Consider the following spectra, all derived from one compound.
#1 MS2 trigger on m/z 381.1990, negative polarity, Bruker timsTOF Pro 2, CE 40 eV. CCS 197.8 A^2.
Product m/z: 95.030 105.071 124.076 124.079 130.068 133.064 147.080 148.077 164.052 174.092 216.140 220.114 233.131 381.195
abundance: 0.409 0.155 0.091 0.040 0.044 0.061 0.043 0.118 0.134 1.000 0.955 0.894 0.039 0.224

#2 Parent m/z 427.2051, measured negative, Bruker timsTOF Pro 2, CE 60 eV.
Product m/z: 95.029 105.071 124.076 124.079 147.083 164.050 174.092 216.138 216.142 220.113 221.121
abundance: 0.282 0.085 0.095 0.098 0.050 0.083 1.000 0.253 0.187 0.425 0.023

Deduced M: 382.2063 from 381.1990 as [M-H]-, 382.2069 from 427.2051 as [M+HCOO]-.
- Which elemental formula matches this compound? C23H27FN2O2
- Note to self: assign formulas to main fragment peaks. from the [M-H]- precursor, 220.114 C13H15FNO-, 216.140 C14H18NO-, 174.092 C11H12NO-, 105.071 C8H9-, 95.030 C6H4F-
- Annotation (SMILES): Cc1cc(C)cc(C(=O)N2CCCC(C(=O)NC(C)c3cccc(F)c3)C2)c1
